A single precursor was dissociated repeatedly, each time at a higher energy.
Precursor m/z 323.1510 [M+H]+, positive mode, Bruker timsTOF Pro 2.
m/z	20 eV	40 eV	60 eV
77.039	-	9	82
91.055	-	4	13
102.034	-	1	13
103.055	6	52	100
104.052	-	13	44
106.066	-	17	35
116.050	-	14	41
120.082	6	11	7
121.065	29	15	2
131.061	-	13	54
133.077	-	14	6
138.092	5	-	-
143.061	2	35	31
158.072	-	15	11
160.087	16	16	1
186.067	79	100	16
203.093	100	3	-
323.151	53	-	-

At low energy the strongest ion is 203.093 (C10H11N4O+), but at high energy 103.055 (C8H7+) outgrows it.
{"fragments": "203.093 C10H11N4O+, 186.067 C10H8N3O+, 160.087 C9H10N3+, 158.072 C9H8N3+, 143.061 C9H7N2+, 133.077 C8H9N2+, 131.061 C8H7N2+, 121.065 C8H9O+", "formula": "C18H18N4O2", "smiles": "O=C(Nc1cnn(-c2ccccc2)c1)NC(CO)c1ccccc1", "name": "1-[(1S)-2-hydroxy-1-phenylethyl]-3-(1-phenyl-1H-pyrazol-4-yl)urea"}
